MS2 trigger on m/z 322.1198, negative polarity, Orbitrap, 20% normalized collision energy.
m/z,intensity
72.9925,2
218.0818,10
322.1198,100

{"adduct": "[M-H]-", "formula": "C18H17N3O3", "precursor_ion": "C18H16N3O3-", "smiles": "COc1ccccc1CCC(=O)Nc1cc(-c2cccnc2)no1", "name": "3-(2-METHOXYPHENYL)-N-[3-(PYRIDIN-3-YL)-1,2-OXAZOL-5-YL]PROPANAMIDE"}
